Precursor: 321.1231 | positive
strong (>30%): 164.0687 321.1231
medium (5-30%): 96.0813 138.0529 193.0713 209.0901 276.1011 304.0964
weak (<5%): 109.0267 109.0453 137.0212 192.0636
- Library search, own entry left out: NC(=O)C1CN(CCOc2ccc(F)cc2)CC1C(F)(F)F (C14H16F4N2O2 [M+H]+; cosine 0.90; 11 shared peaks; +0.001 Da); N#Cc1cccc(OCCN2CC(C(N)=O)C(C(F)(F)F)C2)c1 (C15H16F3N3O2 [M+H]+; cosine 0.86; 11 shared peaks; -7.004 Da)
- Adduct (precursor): [M+H]+
- Neutral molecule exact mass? 320.1148
- Which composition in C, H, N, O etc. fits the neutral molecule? C14H16F4N2O2
- Fragment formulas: 304.0964 C14H14F4NO2+; 276.1011 C13H14F4NO+; 209.0901 C8H12F3N2O+; 193.0713 C8H10F3NO+; 192.0636 C8H9F3NO+; 164.0687 C7H9F3N+; 138.0529 C5H7F3N+; 137.0212 C5H4F3O+
- Structure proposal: NC(=O)C1CN(CCOc2ccccc2F)CC1C(F)(F)F
- Instrument: Bruker timsTOF Pro 2
- CE: 20/40/60 eV combined
